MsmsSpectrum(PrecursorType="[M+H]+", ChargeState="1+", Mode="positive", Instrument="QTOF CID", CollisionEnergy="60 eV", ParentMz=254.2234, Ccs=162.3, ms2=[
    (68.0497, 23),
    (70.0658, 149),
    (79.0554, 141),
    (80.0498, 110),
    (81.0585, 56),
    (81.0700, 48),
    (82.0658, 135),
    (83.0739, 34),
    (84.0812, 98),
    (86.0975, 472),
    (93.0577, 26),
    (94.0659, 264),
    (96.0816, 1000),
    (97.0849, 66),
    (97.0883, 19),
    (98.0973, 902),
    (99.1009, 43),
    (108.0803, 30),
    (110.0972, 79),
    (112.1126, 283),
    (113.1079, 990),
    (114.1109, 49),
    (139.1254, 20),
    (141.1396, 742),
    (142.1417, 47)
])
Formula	C14H27N3O
Smiles	CCCCC(N)C(=O)N1CCC2CCC(C1)N2C
